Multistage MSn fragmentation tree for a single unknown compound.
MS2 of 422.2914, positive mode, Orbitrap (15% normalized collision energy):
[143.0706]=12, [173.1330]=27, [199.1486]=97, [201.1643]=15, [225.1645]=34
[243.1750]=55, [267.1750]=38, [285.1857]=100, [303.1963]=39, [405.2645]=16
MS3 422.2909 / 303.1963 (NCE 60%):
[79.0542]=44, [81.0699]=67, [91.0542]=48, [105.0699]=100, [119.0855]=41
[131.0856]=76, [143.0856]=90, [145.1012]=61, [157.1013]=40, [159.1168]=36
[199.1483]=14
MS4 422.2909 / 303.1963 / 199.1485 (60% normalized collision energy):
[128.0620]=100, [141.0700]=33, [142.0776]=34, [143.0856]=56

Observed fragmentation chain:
C24H40NO5+, minus C5H13NO2 gives C19H27O3+, minus C4H8O3 gives C15H19+
{"adduct": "[M+NH4]+", "formula": "C24H36O5", "class": "Organoheterocyclic compounds > Lactones > Delta valerolactones", "np_class": "Polyketides > Cyclic polyketides", "name": "lovastatin", "smiles": "CCC(C)C(=O)OC1CC(C)C=C2C=CC(C)C(CCC3CC(O)CC(=O)O3)C21", "reported_from": "Aspergillus terreus, Monascus ruber and others"}
